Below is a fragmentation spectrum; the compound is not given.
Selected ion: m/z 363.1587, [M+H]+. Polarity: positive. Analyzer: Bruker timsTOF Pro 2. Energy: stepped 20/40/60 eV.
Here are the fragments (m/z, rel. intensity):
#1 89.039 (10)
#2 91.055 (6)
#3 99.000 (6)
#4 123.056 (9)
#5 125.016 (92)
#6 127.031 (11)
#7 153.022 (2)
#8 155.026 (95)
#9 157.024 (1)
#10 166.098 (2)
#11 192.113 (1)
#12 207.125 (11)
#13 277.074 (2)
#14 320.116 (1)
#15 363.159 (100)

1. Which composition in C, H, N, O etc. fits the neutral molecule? C18H23ClN4O2
2. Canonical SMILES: C(c1cc(Cl)ccc1OC)N1CCN(C(=O)c2n[nH]c(C)c2C)CC1
